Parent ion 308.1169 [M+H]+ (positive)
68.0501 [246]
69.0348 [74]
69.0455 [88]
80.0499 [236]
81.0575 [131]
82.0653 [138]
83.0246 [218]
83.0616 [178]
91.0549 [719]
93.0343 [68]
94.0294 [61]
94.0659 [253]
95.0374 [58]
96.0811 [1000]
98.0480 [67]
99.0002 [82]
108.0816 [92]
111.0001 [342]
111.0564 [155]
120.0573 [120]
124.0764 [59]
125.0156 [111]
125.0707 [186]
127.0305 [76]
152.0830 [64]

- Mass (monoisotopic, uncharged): 307.1088
- Determine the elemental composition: C15H18ClN3O2
- MS2 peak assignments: 125.0707 C6H9N2O+, 111.0001 C6H4Cl+, 96.0811 C6H10N+, 94.0659 C6H8N+, 91.0549 C7H7+, 83.0246 C3H3N2O+, 80.0499 C5H6N+, 68.0501 C4H6N+
- Functional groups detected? tertiary amine, benzene ring, pyrrolidine, aryl chloride
- Which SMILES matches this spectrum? Cc1noc(C2CCN(CCOc3ccccc3Cl)C2)n1
- Which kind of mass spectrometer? Bruker timsTOF Pro 2
- Collision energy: 60 eV
- Collision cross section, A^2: 168.3
